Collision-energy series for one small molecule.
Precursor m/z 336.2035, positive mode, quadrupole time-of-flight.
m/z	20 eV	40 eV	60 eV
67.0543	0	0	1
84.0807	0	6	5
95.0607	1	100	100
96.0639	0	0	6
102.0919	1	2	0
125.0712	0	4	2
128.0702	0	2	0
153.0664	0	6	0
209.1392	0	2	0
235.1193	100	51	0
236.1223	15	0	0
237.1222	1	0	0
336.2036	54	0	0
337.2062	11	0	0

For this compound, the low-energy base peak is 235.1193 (C11H15N4O2+) and the high-energy base peak is 95.0607 (C5H7N2+).
ADDUCT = [M+H]+
FRAGMENTS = 235.1193 C11H15N4O2+; 95.0607 C5H7N2+
FORMULA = C16H25N5O3
SMILES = C1CC(O)CN(C(=O)NC2CCCN(Cc3nccn3C)C2=O)C1
